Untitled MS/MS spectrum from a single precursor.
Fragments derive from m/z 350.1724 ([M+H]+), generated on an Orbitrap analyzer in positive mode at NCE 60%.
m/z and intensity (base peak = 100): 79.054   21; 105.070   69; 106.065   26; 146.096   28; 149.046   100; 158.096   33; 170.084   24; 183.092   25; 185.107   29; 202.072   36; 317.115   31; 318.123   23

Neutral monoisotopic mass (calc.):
349.1651
Interpret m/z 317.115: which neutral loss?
CH7N
Anyone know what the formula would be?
C18H19N7O
What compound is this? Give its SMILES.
Cc1ccc(C)c(-n2ncc(Nc3nc4c(cnn4C)c(=O)[nH]3)c2C)c1
